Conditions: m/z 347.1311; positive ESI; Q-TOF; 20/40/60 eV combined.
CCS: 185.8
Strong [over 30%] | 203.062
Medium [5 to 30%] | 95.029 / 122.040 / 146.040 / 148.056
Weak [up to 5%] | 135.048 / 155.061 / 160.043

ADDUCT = [M+H]+
NEUTRAL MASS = 346.1230
PRECURSOR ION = C20H16FN4O+
FRAGMENTS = 203.062 C11H8FN2O+; 146.040 C9H5FN+; 95.029 C6H4F+
FORMULA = C20H15FN4O
RDBE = 15
GROUPS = amide; nitrile; benzene ring; pyrazole; aryl fluoride
SMILES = Cc1cn(-c2ccc(F)cc2)nc1C(=O)N1CCc2ccc(C#N)cc21
